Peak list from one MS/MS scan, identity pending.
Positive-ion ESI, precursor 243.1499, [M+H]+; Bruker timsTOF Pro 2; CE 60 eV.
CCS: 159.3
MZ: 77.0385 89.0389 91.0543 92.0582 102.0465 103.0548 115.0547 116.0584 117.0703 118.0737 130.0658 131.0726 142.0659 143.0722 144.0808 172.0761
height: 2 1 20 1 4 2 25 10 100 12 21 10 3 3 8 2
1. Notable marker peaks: 77.0385 = phenyl
2. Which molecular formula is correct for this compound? C15H18N2O
3. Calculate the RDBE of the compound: 8
4. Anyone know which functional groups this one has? amide; benzene ring; indole
5. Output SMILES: Cc1ccc2[nH]c(C(=O)NCC3CC3)cc2c1C
6. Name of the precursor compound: N-(cyclopropylmethyl)-4,5-dimethyl-1H-indole-2-carboxamide
